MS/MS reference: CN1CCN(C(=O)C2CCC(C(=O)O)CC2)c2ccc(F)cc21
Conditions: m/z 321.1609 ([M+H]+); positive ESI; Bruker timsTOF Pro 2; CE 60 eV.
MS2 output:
strong (>30%): 79.055 [C6H7+] 81.070 [C6H9+] 151.067 [C8H8FN2+] 152.074 [C8H9FN2+]
medium (5-30%): 77.039 [C6H5+] 137.051 [C7H6FN2+]
weak (<5%): 112.056 165.082 [C9H10FN2+] 166.090 [C9H11FN2+]
CCS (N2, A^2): 177.1
